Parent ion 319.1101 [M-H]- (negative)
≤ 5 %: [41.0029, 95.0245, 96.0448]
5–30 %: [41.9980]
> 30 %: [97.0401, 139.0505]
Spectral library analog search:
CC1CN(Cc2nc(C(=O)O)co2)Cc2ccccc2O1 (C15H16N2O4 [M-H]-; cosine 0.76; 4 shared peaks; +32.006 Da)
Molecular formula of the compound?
C16H17FN2O4
Ontology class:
Halobenzenes
Proposed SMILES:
COC(=O)C1C(c2cccc(F)c2)c2c([nH][nH]c2=O)CC1(C)O
Identified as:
methyl 4-(3-fluorophenyl)-3,6-dihydroxy-6-methyl-4,5,6,7-tetrahydro-1H-indazole-5-carboxylate
Instrument:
Orbitrap ID-X
CE:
60% (normalized)
